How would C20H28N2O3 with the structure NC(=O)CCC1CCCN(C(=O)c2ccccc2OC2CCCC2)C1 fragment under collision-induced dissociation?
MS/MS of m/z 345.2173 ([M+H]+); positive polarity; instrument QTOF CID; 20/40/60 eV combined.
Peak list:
65.039 / 0.02 = C5H5+
93.034 / 0.10 = C6H5O+
96.081 / 0.33 = C6H10N+
121.029 / 1.00 = C7H5O2+
139.123 / 0.04 = C8H15N2+
140.108 / 0.45 = C8H14NO+
157.134 / 0.64 = C8H17N2O+
171.081 / 0.13 = C12H11O+
189.091 / 0.16 = C12H13O2+
260.129 / 0.04 = C15H18NO3+
277.155 / 0.52 = C15H21N2O3+
345.217 / 0.17 = C20H29N2O3+
CCS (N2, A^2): 181.9
